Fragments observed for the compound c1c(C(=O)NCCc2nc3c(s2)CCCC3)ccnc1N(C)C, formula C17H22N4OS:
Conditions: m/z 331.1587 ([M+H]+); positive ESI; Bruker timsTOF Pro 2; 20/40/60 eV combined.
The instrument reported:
m/z:79.055 | rel:4; m/z:94.066 | rel:8; m/z:113.042 | rel:2; m/z:121.076 | rel:6; m/z:122.084 | rel:16; m/z:138.038 | rel:10; m/z:149.071 | rel:3; m/z:166.069 | rel:100; m/z:178.098 | rel:15; m/z:331.159 | rel:43
CCS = 186.9
